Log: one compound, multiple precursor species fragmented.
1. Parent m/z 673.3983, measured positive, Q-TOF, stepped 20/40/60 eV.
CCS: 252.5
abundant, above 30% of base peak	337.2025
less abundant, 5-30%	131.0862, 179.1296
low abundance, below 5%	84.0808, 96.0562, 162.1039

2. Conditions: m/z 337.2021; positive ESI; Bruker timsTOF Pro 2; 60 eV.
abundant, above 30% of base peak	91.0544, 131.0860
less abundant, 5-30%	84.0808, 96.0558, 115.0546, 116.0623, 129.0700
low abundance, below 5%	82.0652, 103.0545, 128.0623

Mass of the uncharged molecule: 336.1955 from 673.3983 as [2M+H]+; 336.1948 from 337.2021 as [M+H]+.
1. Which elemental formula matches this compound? C20H24N4O
2. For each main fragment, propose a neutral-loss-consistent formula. from the [M+H]+ precursor, 131.0860 C10H11+; 129.0700 C10H9+; 116.0623 C9H8+; 96.0558 C4H6N3+; 91.0544 C7H7+
3. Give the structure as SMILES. O=C(C1CCCc2ccccc21)N1CCC(Nc2cccnn2)CC1
4. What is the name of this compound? N-[1-(1,2,3,4-tetrahydronaphthalene-1-carbonyl)piperidin-4-yl]pyridazin-3-amine
